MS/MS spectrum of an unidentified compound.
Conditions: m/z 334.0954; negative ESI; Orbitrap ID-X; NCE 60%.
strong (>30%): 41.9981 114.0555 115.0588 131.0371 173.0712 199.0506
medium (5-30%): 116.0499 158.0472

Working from [M+Cl]-: M = 334.0954 - 34.9694 = 299.1260 Da.
Candidates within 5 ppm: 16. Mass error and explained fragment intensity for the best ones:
C10H18N7O2P +0.1 ppm, 88%
C8H21N5O5S -1.1 ppm, 68%
C9H14FN9O2 +1.8 ppm, 88%
C16H17N3O3 -3.3 ppm, 88%
C8H19ClFN7O2 -4.3 ppm, 76%
Rather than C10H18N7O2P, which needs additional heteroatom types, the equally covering C16H17N3O3 is selected (-3.3 ppm, RDBE 10).
Peak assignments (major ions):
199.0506 C11H7N2O2-, loss of C5H10ClNO
173.0712 C10H9N2O-, loss of C6H8ClNO2
158.0472 C9H6N2O-, loss of C7H11ClNO2
116.0499 C8H6N-, loss of C8H11ClN2O3
114.0555 C5H8NO2-, loss of C11H9ClN2O
41.9981 CNO-, loss of C15H17ClN2O2; cyanate
Taken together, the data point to Cc1noc(-c2ccccc2)c1NC(=O)C1CCNC(=O)C1 (C16H17N3O3).
Without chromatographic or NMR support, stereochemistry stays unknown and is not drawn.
